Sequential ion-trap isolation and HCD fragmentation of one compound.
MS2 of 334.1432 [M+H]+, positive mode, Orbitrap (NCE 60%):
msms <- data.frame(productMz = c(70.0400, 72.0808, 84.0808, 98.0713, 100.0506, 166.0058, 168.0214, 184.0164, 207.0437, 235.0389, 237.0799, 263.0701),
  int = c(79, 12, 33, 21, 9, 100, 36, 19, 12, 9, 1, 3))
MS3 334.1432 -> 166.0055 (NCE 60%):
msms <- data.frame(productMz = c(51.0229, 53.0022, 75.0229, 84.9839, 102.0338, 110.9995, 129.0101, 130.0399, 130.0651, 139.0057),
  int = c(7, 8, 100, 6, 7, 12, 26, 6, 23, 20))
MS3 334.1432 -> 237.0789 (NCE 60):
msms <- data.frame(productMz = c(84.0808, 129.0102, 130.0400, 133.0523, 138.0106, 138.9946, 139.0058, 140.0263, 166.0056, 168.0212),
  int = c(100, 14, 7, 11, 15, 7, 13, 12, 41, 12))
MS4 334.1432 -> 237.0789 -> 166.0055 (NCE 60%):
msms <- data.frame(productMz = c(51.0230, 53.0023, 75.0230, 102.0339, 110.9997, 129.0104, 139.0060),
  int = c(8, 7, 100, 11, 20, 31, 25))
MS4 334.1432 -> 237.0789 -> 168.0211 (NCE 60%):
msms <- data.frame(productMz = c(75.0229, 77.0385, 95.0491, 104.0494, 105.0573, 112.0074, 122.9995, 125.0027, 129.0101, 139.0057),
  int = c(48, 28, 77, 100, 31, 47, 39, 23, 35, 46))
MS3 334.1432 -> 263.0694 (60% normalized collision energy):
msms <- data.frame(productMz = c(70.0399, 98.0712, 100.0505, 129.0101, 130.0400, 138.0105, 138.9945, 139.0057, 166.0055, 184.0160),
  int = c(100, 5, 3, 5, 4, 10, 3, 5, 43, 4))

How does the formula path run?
C16H21ClN5O+ -(C8H16N4)-> C8H5ClNO+
C16H21ClN5O+ -(C4H7N3)-> C12H14ClN2O+ -(C4H9N)-> C8H5ClNO+
C16H21ClN5O+ -(C4H7N3)-> C12H14ClN2O+ -(C4H7N)-> C8H7ClNO+
C16H21ClN5O+ -(C4H9N)-> C12H12ClN4O+
{"formula": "C16H20ClN5O", "smiles": "CCn1ncnc1CNc1ccc(Cl)cc1C(=O)N1CCCC1"}
